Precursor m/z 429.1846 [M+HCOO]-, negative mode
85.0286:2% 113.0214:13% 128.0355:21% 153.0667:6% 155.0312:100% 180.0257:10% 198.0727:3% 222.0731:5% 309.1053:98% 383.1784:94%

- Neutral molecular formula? C19H26F2N2O4
- Neutral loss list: CH2O2 (formic acid from the adduct) to 383.1784
- Annotation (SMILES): CC(C)(C)OC(=O)NC(C)(C)C(=O)N1CCOC(c2ccc(F)c(F)c2)C1
- Chemical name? tert-butyl N-{1-[2-(3,4-difluorophenyl)morpholin-4-yl]-2-methyl-1-oxopropan-2-yl}carbamate
- Instrument: Bruker timsTOF Pro 2
- Which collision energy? 20/40/60 eV combined
- Collision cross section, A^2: 194.6
